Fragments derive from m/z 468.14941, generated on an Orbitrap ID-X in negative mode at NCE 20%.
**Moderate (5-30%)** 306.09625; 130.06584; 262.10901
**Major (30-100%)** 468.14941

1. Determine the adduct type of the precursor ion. [M-H]-
2. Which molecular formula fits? C21H27NO11
3. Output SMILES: c1cccc2c(CC(=O)O)cn(C3OCC(O)C(O)C3OC3OC(CO)C(O)C(O)C3O)c12
